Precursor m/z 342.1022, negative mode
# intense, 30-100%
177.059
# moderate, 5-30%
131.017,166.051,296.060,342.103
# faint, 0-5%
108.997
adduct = [M-H]-
formula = C15H21NO6S
fragments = 296.060 C13H14NO5S-; 177.059 C7H13O3S-; 166.051 C8H8NO3-
groups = ester; phenol; methoxy; aniline nitrogen; sulfonamide; benzene ring
smiles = CCOC(CS(=O)(=O)Nc1c(O)cccc1C(=O)OC)C1CC1
instrument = Bruker timsTOF Pro 2
collision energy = 20 eV
ccs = 174.4
